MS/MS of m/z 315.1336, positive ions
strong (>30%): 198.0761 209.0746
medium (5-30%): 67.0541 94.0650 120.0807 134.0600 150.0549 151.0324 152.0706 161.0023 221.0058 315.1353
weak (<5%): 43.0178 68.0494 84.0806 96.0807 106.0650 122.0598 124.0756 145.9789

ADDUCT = [M+H]+
CANDIDATE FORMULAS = C14H22ClF3O2 (+0.9 ppm), C17H18N2O4 (-1.1 ppm), C10H18N8O2S (-3.2 ppm), C18H19FN2S (+3.3 ppm), C17H21ClF2O (+4.5 ppm); 24 CHNOPSFCl formulas within 5 ppm
FORMULA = C17H18N2O4
FRAGMENTS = 152.0706 C8H10NO2+; 150.0549 C8H8NO2+; 134.0600 C8H8NO+; 122.0598 C7H8NO+; 120.0807 C8H10N+; 96.0807 C6H10N+; 94.0650 C6H8N+; 67.0541 C5H7+
GROUPS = amide; benzene ring
SMILES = O=C(Nc1ccc2c(c1)COC2)c1coc(C2CCOCC2)n1
INSTRUMENT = Orbitrap ID-X, MSn scans merged into one pseudo-MS2
COLLISION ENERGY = stepped or merged NCE 20/30/40/60
